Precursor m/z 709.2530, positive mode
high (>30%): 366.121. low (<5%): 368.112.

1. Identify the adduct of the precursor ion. [2M+Na]+
2. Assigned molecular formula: C13H21N5O4S
3. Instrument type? Bruker timsTOF Pro 2
4. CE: 20/40/60 eV combined
5. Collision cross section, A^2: 246.6
